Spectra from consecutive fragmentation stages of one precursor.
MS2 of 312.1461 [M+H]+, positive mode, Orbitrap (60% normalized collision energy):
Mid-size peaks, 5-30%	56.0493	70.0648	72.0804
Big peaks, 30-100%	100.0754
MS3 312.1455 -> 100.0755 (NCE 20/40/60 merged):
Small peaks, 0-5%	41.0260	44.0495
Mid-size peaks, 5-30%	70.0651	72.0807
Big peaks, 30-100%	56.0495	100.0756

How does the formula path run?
C16H18N5O2+ -(C11H8N4O)-> C5H10NO+
formula: C16H17N5O2
smiles: N#Cc1cnn(-c2ccccc2)c1NC(=O)CN1CCOCC1
